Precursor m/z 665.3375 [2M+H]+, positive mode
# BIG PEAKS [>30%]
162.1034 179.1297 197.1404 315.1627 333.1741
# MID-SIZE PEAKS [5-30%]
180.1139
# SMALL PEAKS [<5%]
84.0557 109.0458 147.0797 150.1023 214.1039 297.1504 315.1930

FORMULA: C17H21FN4O2
PRECURSOR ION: C34H43F2N8O4+
GROUPS: amide; alcohol; benzene ring; aryl fluoride
NAME: 2-(4-fluorophenyl)-N-{[(1R,2R,4S)-2-hydroxy-4-(4-methyl-4H-1,2,4-triazol-3-yl)cyclopentyl]methyl}acetamide
SMILES: Cn1cnnc1C1CC(O)C(CNC(=O)Cc2ccc(F)cc2)C1
INSTRUMENT: Bruker timsTOF Pro 2
COLLISION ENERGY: 60 eV
CCS: 241.9
